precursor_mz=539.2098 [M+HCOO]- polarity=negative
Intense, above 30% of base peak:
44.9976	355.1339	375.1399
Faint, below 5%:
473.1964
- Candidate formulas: C26H32F2O7 (0.0 ppm), C15H31N10O7P (+0.2 ppm), C20H25F3N10O2 (+0.4 ppm), C18H40Cl2N4O5S (+3.9 ppm), C24H32ClFN4O4 (+4.0 ppm); 151 CHNOPSFCl formulas within 5 ppm
- Write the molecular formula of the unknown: C26H32F2O7
- Identify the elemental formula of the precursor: C27H33F2O9-
- Fragment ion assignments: 473.1964 C26H30FO7-, 44.9976 CHO2-
- Product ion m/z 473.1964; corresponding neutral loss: CH3FO2
- Into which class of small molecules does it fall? Pregnane steroids
- Proposed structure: CC(=O)OCC(=O)C12OC(C)(C)OC1CC1C3CC(F)C4=CC(=O)C=CC4(C)C3(F)C(O)CC12C
- Name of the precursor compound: fluocinonide
- Instrument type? Orbitrap ID-X
- Energy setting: 30% (normalized)
